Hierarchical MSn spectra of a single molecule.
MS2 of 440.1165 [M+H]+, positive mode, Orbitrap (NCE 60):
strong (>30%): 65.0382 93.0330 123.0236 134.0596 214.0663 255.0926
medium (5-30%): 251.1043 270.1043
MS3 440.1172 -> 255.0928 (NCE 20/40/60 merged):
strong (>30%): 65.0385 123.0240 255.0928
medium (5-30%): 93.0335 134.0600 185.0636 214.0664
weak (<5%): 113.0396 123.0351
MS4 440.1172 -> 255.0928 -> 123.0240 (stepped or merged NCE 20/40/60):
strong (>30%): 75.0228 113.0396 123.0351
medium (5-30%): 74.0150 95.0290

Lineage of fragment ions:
C23H20ClFN3O3+ -(C8H8ClNO2)-> C15H12FN2O+ -(C8H8N2)-> C7H4FO+
- Neutral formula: C23H19ClFN3O3
- Canonical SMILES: O=C(Nc1ccc(C(C)=NNC(=O)COc2ccccc2Cl)cc1)c1cccc(F)c1
